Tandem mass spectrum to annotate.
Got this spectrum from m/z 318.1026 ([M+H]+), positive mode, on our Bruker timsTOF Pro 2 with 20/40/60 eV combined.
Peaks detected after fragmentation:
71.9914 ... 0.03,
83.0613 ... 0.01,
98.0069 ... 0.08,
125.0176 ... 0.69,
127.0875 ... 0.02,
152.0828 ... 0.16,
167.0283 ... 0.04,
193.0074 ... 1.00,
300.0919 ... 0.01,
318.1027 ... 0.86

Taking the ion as [M+H]+, the neutral mass is 318.1026 - 1.0073 = 317.0953 Da.
Accurate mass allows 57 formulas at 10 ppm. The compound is C14H15N5O2S (+2.1 ppm, 10 rings plus double bonds).
Peak-by-peak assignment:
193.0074 C8H5N2O2S+, loss of C6H11N3
167.0283 C7H7N2OS+, loss of C7H9N3O
152.0828 C7H10N3O+, loss of C7H6N2OS
125.0176 C5H5N2S+, loss of C9H11N3O2
Everything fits Cc1cn2c(=O)c(C(=O)Nc3c(C)c(C)nn3C)cnc2s1, a C14H15N5O2S molecule.
